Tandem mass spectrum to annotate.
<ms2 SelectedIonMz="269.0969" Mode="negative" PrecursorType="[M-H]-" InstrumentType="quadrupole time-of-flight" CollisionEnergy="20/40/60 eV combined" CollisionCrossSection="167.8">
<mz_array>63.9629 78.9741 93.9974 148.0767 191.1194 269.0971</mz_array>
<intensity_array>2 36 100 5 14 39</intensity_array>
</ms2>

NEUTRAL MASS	270.1038
FORMULA	C12H18N2O3S
RDBE	5
NAME	4-ethyl-N-(2-methanesulfonamidoethyl)benzamide
SMILES	C(=O)(NCCNS(C)(=O)=O)c1ccc(CC)cc1
